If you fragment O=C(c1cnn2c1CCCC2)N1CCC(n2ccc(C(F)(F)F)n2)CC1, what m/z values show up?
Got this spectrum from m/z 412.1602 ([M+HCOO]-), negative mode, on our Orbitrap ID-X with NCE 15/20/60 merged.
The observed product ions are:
44.9978	100.0
135.0178	17.9 C4H2F3N2-
276.0985	10.5
